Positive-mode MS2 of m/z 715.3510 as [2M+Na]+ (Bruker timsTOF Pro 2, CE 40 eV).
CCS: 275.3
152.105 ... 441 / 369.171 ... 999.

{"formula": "C18H23FN4O2", "precursor_ion": "C36H46F2N8NaO4+"}
